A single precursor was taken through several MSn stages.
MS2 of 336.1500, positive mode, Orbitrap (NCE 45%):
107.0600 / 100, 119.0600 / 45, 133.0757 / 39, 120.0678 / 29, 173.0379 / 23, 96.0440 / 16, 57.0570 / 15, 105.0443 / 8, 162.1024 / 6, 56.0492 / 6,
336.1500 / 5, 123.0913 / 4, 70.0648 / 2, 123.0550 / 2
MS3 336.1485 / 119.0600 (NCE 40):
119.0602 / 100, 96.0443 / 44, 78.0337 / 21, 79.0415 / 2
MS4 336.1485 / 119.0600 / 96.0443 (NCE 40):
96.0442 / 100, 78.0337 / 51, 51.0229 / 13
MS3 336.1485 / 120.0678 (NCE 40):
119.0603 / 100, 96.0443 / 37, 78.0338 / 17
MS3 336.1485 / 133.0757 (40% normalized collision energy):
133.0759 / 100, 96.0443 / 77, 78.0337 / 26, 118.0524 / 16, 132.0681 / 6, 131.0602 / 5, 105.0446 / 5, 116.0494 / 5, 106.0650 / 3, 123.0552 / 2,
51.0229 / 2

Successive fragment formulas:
C15H22N5O2S+, minus C8H15N3O2S gives C7H7N2+
C15H22N5O2S+, minus C8H14N3O2S gives C7H8N2+
C15H22N5O2S+, minus C7H13N3O2S gives C8H9N2+
Q: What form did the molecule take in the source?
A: [M+H]+
Q: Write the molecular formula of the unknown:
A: C15H21N5O2S
Q: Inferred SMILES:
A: Cc1nn(C)c(C)c1S(=O)(=O)N(C)C1CN(c2ccccn2)C1
